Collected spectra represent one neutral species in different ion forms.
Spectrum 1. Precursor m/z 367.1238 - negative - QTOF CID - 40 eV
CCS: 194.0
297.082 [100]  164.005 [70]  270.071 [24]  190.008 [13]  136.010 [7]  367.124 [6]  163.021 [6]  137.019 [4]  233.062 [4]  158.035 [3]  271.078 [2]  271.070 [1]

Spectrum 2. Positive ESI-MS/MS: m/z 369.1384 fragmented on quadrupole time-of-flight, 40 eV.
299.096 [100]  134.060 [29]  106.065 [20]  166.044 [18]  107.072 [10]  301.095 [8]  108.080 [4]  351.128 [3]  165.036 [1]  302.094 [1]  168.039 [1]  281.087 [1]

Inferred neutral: 368.1311 from 367.1238 as [M-H]-, 368.1311 from 369.1384 as [M+H]+
Q: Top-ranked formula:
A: C19H20N4O2S
Q: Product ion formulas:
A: from the [M+H]+ precursor, 299.096 C15H15N4OS+, 166.044 C7H8N3S+, 134.060 C8H8NO+, 107.072 C7H9N+, 106.065 C7H8N+
Q: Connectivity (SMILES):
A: CCCC(=O)Nc1nc2ccc(NC(=O)Cc3cnccc3C)cc2s1
